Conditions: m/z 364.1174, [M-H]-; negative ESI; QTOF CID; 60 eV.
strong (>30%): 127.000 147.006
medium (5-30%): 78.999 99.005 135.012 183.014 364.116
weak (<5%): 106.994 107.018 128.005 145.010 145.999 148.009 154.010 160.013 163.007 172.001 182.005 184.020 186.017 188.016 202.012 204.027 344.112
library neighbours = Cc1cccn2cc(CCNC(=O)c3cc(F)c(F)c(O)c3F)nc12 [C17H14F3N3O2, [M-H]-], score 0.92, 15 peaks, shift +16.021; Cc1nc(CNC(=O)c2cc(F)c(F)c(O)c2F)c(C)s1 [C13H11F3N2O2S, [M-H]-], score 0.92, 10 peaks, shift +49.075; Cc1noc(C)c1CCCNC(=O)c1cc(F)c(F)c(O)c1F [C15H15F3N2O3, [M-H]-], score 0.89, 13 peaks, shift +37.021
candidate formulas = C14H16FN7O4 (-0.3 ppm), C19H18F3NO3 (+2.2 ppm), C16H23Cl2F2N3 (+2.6 ppm), C10H22ClF2N5O5 (-8.4 ppm), C10H20N7O6P (+9.3 ppm); 96 CHNOPSFCl formulas within 10 ppm
formula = C19H18F3NO3
fragments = 147.006 C6H2F3O-, 127.000 C6HF2O-, 99.005 C5HF2-
rdbe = 10
smiles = O=C(NCC1(O)C2C3CC4C5C3CC2C5C41)c1cc(F)c(F)c(O)c1F
name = 2,4,5-trifluoro-3-hydroxy-N-({8-hydroxypentacyclo[5.4.0.0^{2,6}.0^{3,10}.0^{5,9}]undecan-8-yl}methyl)benzamide
